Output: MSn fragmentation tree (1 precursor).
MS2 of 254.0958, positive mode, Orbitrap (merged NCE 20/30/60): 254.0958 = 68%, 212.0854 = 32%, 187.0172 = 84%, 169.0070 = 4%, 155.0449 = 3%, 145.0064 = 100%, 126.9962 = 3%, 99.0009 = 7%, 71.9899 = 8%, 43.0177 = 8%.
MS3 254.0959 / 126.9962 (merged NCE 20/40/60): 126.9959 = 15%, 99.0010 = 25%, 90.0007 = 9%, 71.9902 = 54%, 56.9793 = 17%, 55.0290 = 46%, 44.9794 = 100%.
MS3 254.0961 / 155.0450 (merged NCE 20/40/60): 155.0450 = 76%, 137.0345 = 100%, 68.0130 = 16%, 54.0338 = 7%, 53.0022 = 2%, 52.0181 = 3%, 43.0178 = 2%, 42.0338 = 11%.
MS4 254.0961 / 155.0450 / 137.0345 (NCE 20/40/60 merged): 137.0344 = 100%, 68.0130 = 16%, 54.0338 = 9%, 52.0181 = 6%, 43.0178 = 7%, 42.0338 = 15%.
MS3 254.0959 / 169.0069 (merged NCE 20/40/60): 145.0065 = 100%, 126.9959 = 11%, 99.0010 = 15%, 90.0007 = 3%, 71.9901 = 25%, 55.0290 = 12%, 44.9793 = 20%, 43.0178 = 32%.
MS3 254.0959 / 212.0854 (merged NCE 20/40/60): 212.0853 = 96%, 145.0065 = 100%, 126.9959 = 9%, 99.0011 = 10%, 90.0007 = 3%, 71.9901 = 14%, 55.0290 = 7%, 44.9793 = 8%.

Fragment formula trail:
C11H16N3O2S+, minus C7H13NO gives C4H3N2OS+
C11H16N3O2S+, minus C5H11N gives C6H5N2O2S+
C11H16N3O2S+, minus C2H2O gives C9H14N3OS+
{"adduct": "[M+H]+", "formula": "C11H15N3O2S", "smiles": "CC(=O)Nc1nc(C(=O)N2CCCCC2)cs1"}
